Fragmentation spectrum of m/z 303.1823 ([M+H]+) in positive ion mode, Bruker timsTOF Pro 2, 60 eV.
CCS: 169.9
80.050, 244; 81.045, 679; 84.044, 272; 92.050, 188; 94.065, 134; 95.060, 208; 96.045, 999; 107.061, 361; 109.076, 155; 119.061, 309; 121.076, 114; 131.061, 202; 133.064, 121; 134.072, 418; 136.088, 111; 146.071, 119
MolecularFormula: C16H22N4O2
Report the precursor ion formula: C16H23N4O2+
Exercise: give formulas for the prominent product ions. 134.072 C7H8N3+, 119.061 C7H7N2+, 107.061 C6H7N2+, 96.045 C5H6NO+, 95.060 C5H7N2+, 84.044 C4H6NO+, 81.045 C4H5N2+, 80.050 C5H6N+
What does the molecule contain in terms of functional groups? secondary amine; pyrazole
Molecule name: (2S,3S)-2-[1-(cyclopropylmethyl)-1H-pyrazol-5-yl]-N-[(5-methyl-1,3-oxazol-2-yl)methyl]oxolan-3-amine
Structure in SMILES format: Cc1cnc(CNC2CCOC2c2ccnn2CC2CC2)o1
